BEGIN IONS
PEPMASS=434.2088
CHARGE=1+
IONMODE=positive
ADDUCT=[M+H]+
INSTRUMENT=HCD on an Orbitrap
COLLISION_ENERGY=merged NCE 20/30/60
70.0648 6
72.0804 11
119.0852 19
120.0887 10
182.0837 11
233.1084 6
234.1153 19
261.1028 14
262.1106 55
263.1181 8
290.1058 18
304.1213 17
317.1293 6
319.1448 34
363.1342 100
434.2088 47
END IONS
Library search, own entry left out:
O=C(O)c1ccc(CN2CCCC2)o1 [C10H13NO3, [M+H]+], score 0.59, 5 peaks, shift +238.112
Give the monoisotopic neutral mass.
433.2002
What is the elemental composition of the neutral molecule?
C25H27N3O4
MS2 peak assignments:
363.1342 C21H19N2O4+; 319.1448 C20H19N2O2+; 304.1213 C19H16N2O2+; 290.1058 C18H14N2O2+; 262.1106 C17H14N2O+; 261.1028 C17H13N2O+; 234.1153 C16H14N2+; 182.0837 C12H10N2+
Class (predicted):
Camptothecins
Can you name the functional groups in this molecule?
lactone; alcohol; secondary amine; benzene ring; pyridine
Annotated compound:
Belotecan
Give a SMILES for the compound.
CCC1(O)C(=O)OCc2c1cc1n(c2=O)Cc2c-1nc1ccccc1c2CCNC(C)C
